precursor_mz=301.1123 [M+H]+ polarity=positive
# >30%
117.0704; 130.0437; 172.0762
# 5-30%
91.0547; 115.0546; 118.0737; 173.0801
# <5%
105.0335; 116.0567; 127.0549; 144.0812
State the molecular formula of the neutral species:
C15H16N4OS
Any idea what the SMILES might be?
CCc1nnc(SC(C)c2ncc(-c3ccccc3)o2)[nH]1
Instrument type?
Bruker timsTOF Pro 2
Collision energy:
40 eV
CCS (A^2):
173.3
